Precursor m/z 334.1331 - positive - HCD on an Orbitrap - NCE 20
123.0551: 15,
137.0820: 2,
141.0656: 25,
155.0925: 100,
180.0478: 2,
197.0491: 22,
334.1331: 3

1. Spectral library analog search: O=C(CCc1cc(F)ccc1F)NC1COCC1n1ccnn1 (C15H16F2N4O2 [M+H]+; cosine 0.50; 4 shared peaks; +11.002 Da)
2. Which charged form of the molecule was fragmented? [M+H]+
3. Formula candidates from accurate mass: C11H24FNO7S (+0.2 ppm), C15H19N5O2S (-0.4 ppm), C10H22F2N3O5P (-2.1 ppm), C10H20ClN9S (+2.2 ppm), C12H17F2N5O4 (+2.9 ppm); 29 CHNOPSFCl formulas within 5 ppm
4. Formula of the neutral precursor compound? C15H19N5O2S
5. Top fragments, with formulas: 197.0491 C7H9N4OS+, 155.0925 C6H11N4O+, 123.0551 C6H7N2O+
